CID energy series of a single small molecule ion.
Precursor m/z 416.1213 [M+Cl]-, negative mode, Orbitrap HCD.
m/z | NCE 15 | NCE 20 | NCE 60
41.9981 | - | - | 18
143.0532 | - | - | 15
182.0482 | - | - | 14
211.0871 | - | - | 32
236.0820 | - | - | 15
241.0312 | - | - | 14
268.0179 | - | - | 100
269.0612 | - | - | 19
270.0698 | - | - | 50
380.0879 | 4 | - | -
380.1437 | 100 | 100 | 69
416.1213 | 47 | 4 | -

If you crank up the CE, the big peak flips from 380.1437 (C21H22N3O2S-) to 268.0179 (C13H6N3O2S-).
Top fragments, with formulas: 380.1437 C21H22N3O2S-; 268.0179 C13H6N3O2S-; 236.0820 C14H10N3O-; 211.0871 C13H11N2O-; 41.9981 CNO-
Provide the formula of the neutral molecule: C21H23N3O2S
What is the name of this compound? N-(6-ETHYL-5-OXO-5,6-DIHYDROPYRIDO[2,3-B][1,5]BENZOTHIAZEPIN-9-YL)CYCLOHEXANECARBOXAMIDE
Which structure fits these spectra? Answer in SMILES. CCN1C(=O)c2cccnc2Sc2cc(NC(=O)C3CCCCC3)ccc21
